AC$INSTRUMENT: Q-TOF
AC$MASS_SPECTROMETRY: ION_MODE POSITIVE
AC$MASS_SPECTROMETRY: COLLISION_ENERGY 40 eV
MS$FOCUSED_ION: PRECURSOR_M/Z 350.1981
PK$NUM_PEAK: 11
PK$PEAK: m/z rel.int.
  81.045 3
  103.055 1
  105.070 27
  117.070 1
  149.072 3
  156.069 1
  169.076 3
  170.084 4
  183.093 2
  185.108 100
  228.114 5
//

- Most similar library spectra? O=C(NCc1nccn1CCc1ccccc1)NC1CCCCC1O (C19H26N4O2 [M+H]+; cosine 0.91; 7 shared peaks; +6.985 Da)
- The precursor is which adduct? [M+H]+
- Calc. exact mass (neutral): 349.1903
- Formula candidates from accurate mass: C12H25ClFN9 (+0.8 ppm), C20H23N5O (+1.6 ppm), C12H24F5N5O (+2.1 ppm), C12H24FN7O4 (+9.9 ppm); 30 CHNOPSFCl formulas within 10 ppm
- Formula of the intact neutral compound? C20H23N5O
- Write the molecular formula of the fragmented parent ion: C20H24N5O+
- Can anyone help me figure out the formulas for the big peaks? 228.114 C13H14N3O+, 185.108 C12H13N2+, 170.084 C11H10N2+, 149.072 C8H9N2O+, 105.070 C8H9+, 81.045 C4H5N2+
- Notes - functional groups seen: urea, benzene ring, pyridine, imidazole
- Report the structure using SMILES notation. CC(NC(=O)NCc1nccn1CCc1ccccc1)c1ccncc1
